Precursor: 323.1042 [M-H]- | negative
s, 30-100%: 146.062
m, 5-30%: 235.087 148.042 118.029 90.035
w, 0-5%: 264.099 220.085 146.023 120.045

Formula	C18H16N2O4
Precursor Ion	C18H15N2O4-
Fragments	148.042 C8H6NO2-; 146.062 C9H8NO-; 120.045 C7H6NO-; 90.035 C6H4N-
Smiles	COC(=O)c1cccc(NC(=O)c2ccc3c(c2)CCC(=O)N3)c1
Instrument	Bruker timsTOF Pro 2
Collision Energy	60 eV
Ccs	185.3
